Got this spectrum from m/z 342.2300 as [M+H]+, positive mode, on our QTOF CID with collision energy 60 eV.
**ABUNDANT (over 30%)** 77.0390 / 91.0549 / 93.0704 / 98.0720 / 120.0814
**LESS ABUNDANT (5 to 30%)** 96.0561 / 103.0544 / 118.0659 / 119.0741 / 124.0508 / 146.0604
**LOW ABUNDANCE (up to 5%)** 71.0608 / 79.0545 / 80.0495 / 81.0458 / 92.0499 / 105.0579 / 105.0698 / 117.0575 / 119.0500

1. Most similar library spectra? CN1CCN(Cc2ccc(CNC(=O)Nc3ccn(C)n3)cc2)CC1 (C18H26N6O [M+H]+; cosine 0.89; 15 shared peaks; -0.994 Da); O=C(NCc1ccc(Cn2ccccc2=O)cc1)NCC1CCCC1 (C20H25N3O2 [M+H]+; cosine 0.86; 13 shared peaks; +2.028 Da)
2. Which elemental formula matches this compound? C19H27N5O
3. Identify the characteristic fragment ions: 91.0549 = benzyl/tropylium; 77.0390 = phenyl
4. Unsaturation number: 9
5. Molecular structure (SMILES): CC1CCCN(Cc2ccc(CNC(=O)Nc3cnn(C)c3)cc2)C1
6. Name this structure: 3-(1-methyl-1H-pyrazol-4-yl)-1-({4-[(3-methylpiperidin-1-yl)methyl]phenyl}methyl)urea
